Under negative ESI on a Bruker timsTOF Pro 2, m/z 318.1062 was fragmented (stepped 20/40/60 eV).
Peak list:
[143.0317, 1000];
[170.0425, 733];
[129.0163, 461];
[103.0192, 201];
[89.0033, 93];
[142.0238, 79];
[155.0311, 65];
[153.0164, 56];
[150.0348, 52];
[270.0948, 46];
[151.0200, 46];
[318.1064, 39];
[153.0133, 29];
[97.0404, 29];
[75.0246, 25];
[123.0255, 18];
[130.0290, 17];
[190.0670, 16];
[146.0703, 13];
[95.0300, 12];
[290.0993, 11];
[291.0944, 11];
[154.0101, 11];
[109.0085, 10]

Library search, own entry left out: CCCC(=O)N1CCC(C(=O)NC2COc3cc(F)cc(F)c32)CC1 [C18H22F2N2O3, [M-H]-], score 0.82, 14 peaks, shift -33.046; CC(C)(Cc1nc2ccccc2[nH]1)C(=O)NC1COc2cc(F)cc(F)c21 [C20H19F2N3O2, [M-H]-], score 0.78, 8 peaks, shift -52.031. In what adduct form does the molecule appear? [M-H]-. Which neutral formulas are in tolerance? C16H15F2N3O2 (+0.8 ppm), C11H13N9O3 (-2.1 ppm), C10H17N5O7 (+2.1 ppm), C11H21F3NO4P (-8.0 ppm); 52 CHNOPSFCl formulas within 10 ppm. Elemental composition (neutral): C16H15F2N3O2. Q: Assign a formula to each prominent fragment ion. 170.0425 C8H6F2NO-; 143.0317 C7H5F2O-; 129.0163 C6H3F2O-; 103.0192 C7H3O-; 89.0033 C6HO-. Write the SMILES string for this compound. C#CCCC1(CCC(=O)NC2COc3cc(F)cc(F)c32)N=N1.
